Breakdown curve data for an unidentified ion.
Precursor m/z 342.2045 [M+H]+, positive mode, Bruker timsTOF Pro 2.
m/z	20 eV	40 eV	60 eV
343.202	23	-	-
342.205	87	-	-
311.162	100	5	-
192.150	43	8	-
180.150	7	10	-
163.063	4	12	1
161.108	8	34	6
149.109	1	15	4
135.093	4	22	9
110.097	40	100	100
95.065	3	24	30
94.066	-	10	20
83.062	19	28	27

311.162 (C16H19N6O+) dominates at low energy and 110.097 (C7H12N+) at high energy.
Question: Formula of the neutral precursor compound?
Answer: C17H23N7O
Question: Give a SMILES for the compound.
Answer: Cc1noc2ncnc(NCC3CCCN(C)C3c3cncn3C)c12
